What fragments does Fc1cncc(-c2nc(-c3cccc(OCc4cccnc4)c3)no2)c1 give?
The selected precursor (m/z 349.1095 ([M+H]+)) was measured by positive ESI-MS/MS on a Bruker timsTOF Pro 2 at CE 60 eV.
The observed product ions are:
large [over 30%]: 93.057
medium [5 to 30%]: 92.050 [C6H6N+], 96.025 [C5H3FN+]
small [up to 5%]: 66.046, 67.042, 76.019 [C5H2N+]
Collision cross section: 193.5
